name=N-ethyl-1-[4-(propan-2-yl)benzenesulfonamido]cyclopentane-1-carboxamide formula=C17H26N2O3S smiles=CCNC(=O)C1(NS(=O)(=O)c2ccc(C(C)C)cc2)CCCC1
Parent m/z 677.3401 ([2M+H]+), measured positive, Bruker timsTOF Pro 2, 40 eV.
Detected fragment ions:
BIG PEAKS at m/z 266.1207 [C14H20NO2S+]; 140.1073 [C8H14NO+]; 84.0810 [C5H10N+].
MID-SIZE PEAKS at m/z 268.1166; 200.0719.
SMALL PEAKS at m/z 321.1632 [C17H25N2O2S+]; 112.1121 [C7H14N+].
